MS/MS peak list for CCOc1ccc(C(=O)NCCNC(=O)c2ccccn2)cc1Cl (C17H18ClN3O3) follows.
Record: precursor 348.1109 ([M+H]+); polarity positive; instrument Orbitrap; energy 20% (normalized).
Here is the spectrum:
* 148.087;70 C8H10N3+
* 149.071;12 C8H9N2O+
* 154.989;4 C7H4ClO2+
* 183.021;100 C9H8ClO2+
* 226.063;9 C11H13ClNO2+
* 307.108;2
* 330.100;8 C17H17ClN3O2+
* 348.111;20 C17H19ClN3O3+
